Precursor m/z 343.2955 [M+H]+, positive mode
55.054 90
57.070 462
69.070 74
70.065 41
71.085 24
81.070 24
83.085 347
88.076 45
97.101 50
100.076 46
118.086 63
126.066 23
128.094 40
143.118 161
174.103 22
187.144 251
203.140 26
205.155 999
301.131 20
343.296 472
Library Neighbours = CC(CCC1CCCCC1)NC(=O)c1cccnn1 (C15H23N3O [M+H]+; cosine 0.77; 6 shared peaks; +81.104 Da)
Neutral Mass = 342.2882
Formula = C19H38N2O3
Fragments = 205.155 C9H21N2O3+; 187.144 C9H19N2O2+; 143.118 C7H15N2O+; 83.085 C6H11+; 57.070 C4H9+
Diagnostic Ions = 57.070 = butyl cation
Smiles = CC(C)(C)C1CCC(OCC(O)CN2CCN(CCO)CC2)CC1
Instrument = Orbitrap ID-X
Collision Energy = NCE 45
